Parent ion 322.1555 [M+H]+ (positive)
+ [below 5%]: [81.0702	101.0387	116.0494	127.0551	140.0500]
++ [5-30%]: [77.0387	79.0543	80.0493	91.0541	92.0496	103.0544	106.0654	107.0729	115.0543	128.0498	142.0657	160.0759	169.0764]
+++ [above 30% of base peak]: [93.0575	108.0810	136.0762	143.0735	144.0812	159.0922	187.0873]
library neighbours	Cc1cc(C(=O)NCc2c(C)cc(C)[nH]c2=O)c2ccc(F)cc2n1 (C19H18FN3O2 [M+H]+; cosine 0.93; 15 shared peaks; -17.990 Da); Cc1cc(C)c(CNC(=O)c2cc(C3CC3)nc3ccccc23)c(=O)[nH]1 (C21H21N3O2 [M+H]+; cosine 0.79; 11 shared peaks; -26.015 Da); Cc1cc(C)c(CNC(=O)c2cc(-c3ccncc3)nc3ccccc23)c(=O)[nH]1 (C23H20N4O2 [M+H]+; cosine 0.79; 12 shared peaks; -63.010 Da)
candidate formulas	C13H25Cl2N5 (-1.5 ppm), C19H19N3O2 (+1.5 ppm), C15H25ClFNO3 (-7.7 ppm); 34 CHNOPSFCl formulas within 10 ppm
formula	C19H19N3O2
fragments	187.0873 C11H11N2O+; 159.0922 C10H11N2+; 144.0812 C10H10N+; 143.0735 C10H9N+; 142.0657 C10H8N+; 136.0762 C8H10NO+; 108.0810 C7H10N+; 93.0575 C6H7N+
groups	amide; benzene ring; pyridine
smiles	Cc1cc(C(=O)NCc2c(C)cc(C)[nH]c2=O)c2ccccc2n1
name	N-[(4,6-dimethyl-2-oxo-1,2-dihydropyridin-3-yl)methyl]-2-methylquinoline-4-carboxamide
instrument	Bruker timsTOF Pro 2
collision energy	60 eV
ccs	181.3
